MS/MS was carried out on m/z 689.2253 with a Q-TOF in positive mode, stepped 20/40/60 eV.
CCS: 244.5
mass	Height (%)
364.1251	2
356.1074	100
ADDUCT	[2M+Na]+
FORMULA	C18H17F2NO3
